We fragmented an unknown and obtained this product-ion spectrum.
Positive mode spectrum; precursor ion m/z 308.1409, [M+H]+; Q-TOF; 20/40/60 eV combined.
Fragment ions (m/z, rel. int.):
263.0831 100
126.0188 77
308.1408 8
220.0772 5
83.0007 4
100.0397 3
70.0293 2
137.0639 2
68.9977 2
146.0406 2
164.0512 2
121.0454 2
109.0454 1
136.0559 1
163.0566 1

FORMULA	C15H18FN3O3
SMILES	COc1cc(C(=O)NCC(c2cccc(F)c2)N(C)C)on1
